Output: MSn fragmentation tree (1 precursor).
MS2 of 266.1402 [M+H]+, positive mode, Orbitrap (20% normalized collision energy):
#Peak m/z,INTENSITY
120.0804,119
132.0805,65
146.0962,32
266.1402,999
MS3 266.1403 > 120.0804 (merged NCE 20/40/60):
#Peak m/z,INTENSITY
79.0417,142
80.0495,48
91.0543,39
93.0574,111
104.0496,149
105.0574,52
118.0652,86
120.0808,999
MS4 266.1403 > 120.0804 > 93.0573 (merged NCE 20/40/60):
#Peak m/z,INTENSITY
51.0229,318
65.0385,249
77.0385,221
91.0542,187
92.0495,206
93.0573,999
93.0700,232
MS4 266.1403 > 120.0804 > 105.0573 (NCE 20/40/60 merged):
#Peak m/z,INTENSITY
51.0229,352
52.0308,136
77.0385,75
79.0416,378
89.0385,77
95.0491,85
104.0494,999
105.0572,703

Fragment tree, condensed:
C15H16N5+ -(C7H6N4)-> C8H10N+ -(C2H3)-> C6H7N+
C15H16N5+ -(C7H6N4)-> C8H10N+ -(CH3)-> C7H7N+
Question: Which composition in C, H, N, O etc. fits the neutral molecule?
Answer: C15H15N5
Question: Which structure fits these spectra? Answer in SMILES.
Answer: N#Cc1cncc(N2CCCC(c3ccncc3)C2)n1
